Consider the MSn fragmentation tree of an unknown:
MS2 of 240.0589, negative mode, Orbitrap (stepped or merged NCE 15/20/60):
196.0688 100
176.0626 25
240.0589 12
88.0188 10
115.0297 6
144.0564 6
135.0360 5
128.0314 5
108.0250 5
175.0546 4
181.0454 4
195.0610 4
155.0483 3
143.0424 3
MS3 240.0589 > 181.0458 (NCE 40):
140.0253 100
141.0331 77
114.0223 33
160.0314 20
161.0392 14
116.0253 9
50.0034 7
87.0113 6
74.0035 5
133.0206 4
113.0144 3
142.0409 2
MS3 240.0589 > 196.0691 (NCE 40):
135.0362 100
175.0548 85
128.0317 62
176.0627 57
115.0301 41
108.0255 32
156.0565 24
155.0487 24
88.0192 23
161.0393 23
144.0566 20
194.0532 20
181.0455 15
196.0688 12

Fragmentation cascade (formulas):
C10H8F2N3O2- -(C2H3O2)-> C8H5F2N3-
C10H8F2N3O2- -(CO2)-> C9H8F2N3-
Question: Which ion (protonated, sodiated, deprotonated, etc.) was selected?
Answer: [M-H]-
Question: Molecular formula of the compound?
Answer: C10H9F2N3O2
Question: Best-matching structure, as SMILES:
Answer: Cc1nn(CC(=O)O)c2nc(C(F)F)ccc12
